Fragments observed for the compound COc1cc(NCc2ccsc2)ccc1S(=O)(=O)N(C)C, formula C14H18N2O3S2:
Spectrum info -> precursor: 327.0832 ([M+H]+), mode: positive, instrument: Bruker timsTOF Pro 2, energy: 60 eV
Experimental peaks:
strong (>30%): 97.0110 [C5H5S+]
medium (5-30%): 218.0644 [C12H12NOS+] 204.0479 [C11H10NOS+] 188.0538 [C11H10NS+] 186.0397 151.0859 124.0764 [C7H10NO+] 99.0070
weak (<5%): 159.0275 143.0738 115.0555 106.0666 [C7H8N+]
Ion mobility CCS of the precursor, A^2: 168.8
